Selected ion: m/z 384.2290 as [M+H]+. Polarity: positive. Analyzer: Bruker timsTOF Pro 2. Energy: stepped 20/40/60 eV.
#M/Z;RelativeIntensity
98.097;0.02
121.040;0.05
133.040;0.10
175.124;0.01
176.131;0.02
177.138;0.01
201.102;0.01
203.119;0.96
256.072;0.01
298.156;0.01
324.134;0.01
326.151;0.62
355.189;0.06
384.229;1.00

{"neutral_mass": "383.2209", "fragments": "355.189 C20H25N3O3+; 326.151 C18H20N3O3+; 203.119 C12H15N2O+; 133.040 C7H5N2O+; 121.040 C6H5N2O+", "formula": "C22H29N3O3", "rdbe": "10", "smiles": "CCOc1ccc(OCC)c(NC(=O)c2ccc(N3CCCCCC3)nc2)c1", "name": "6-(azepan-1-yl)-N-(2,5-diethoxyphenyl)pyridine-3-carboxamide"}
